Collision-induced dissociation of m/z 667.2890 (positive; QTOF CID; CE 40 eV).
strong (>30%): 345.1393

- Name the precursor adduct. [2M+Na]+
- MolecularFormula: C17H20F2N2O2
- Precursor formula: C34H40F4N4NaO4+
